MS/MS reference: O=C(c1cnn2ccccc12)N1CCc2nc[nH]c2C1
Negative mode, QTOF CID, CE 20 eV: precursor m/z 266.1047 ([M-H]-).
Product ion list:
mass | Rel. Int. %
93.0458 | 34
117.0458 | 21
160.0517 | 100
266.1033 | 11
